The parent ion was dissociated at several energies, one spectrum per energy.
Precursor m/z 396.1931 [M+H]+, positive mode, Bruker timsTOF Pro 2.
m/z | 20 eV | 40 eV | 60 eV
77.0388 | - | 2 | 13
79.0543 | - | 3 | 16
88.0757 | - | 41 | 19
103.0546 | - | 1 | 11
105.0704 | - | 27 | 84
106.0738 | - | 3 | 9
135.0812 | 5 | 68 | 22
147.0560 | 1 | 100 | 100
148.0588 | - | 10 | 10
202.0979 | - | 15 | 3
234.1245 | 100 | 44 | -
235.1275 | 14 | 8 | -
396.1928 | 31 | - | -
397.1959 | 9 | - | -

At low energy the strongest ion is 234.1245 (C12H16N3O2+), but at high energy 147.0560 (C8H7N2O+) outgrows it.
Fragments: 234.1245 C12H16N3O2+; 202.0979 C11H12N3O+; 147.0560 C8H7N2O+; 135.0812 C9H11O+; 105.0704 C8H9+; 103.0546 C8H7+; 88.0757 C4H10NO+; 79.0543 C6H7+
Formula: C22H25N3O4
Smiles: COCCN(Cc1nc2ccccc2c(=O)[nH]1)C(=O)Cc1cc(C)ccc1OC
Name: 2-(2-methoxy-5-methylphenyl)-N-(2-methoxyethyl)-N-[(4-oxo-3,4-dihydroquinazolin-2-yl)methyl]acetamide
